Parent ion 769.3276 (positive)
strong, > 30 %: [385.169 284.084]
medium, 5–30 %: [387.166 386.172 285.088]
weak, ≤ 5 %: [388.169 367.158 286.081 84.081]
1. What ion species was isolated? [2M+H]+
2. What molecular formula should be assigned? C22H25ClN2O2
3. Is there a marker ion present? 84.081 = tetrahydropyridinium (piperidine type)
4. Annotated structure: O=C(c1cccc(NC2CC(c3ccccc3Cl)C2)c1)N1CCCC(O)C1
5. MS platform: Bruker timsTOF Pro 2
6. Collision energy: 20/40/60 eV combined
7. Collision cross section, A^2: 266.8
